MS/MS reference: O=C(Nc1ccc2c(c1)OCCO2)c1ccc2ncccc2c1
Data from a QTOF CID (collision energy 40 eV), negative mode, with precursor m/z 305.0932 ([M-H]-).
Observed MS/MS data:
M/Z,norm. int.,annotation
79.019,3,C5H3O-
121.017,4,C6H3NO2-
123.009,7,
128.051,4,C9H6N-
149.012,5,C7H3NO3-
196.042,2,
205.078,4,
207.056,4,
219.057,2,
221.072,17,
232.064,3,C15H8N2O-
233.072,3,C15H9N2O-
248.060,9,C15H8N2O2-
249.067,100,C15H9N2O2-
275.083,6,C17H11N2O2-
277.063,52,C16H9N2O3-
Collision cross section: 176.9
